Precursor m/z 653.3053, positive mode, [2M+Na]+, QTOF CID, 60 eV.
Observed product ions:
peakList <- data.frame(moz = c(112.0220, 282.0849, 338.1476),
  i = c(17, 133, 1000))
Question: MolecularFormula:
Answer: C17H21N3O3
Question: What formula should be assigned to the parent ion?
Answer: C34H42N6NaO6+
Question: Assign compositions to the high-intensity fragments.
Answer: 338.1476 C17H21N3NaO3+, 282.0849 C13H13N3NaO3+
Question: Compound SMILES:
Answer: Cc1cc(C(=O)NCc2cccc(C(=O)O)c2)nn1C(C)(C)C
Question: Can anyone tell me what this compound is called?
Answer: 3-{[(1-tert-butyl-5-methyl-1H-pyrazol-3-yl)formamido]methyl}benzoic acid
